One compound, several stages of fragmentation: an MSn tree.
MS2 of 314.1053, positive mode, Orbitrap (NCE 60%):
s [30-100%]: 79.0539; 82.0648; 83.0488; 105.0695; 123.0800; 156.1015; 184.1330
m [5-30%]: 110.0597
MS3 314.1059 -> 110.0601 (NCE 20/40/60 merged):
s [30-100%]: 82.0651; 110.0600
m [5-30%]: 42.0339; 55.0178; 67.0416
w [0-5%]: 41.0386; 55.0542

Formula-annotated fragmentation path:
C14H20NO5S+ -(C8H12O4S)-> C6H8NO+
1. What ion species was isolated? [M+H]+
2. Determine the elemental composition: C14H19NO5S
3. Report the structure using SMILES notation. Cc1ccc(S(=O)(=O)N2CCOC(CC(=O)O)C2)cc1C
